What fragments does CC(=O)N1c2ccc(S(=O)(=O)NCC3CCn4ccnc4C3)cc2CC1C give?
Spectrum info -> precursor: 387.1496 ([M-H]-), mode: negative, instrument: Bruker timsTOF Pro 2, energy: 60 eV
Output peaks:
[63.9636,6] O2S-, [80.0387,11] C4H4N2-, [116.0521,5] C8H6N-, [121.0764,17] C7H9N2-, [130.0659,3] C9H8N-, [143.0585,2], [146.0855,12], [174.0923,100] C11H12NO-, [189.1037,23], [195.0227,44] C8H7N2O2S-, [211.0545,43] C9H11N2O2S-, [235.0537,3] C11H11N2O2S-, [238.0549,20] C11H12NO3S-, [253.0659,74]
